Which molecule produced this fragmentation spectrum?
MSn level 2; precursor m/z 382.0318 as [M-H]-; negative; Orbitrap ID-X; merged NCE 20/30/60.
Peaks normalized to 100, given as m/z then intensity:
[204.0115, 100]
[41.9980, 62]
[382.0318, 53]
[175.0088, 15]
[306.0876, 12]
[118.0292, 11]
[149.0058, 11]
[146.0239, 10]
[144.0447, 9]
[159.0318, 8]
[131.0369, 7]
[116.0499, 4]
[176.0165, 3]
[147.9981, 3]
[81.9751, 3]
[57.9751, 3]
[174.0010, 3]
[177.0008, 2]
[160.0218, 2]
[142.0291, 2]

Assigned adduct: [M-H]-. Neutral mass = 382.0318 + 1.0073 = 383.0391 Da.
At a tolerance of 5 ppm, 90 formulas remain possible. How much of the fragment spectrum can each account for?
C12H14N7O2PS2 +0.7 ppm, 96%
C15H11F2N3O5S +0.9 ppm, 96%
C18H13N3O3S2 -2.0 ppm, 100%
On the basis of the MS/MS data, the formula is C18H13N3O3S2 (-2.0 ppm; 14 rings and double bonds).
Sub-formulas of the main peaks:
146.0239 C8H4NO2-, loss of C10H8N2OS2
131.0369 C8H5NO-, loss of C10H7N2O2S2
118.0292 C7H4NO-, loss of C11H8N2O2S2
116.0499 C8H6N-, loss of C10H6N2O3S2
41.9980 CNO-, loss of C17H12N2O2S2; cyanate
Note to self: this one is O=C1NC(c2ccc3c(c2)OCO3)Nc2c1sc(=S)n2-c1ccccc1, C18H13N3O3S2.
Positional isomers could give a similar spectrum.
